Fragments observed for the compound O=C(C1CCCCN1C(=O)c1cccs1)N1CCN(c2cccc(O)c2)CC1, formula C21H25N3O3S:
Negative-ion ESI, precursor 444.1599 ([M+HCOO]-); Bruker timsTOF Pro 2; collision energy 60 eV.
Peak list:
[
120.0453 [100]
177.1031 [83]
82.9954 [43]
220.0425 [39]
153.0671 [31]
134.0602 [29]
108.0443 [20]
191.0053 [14]
179.0049 [13]
192.0493 [11]
179.0831 [10]
132.0461 [7]
122.0609 [5]
107.0374 [5]
175.0873 [4]
]
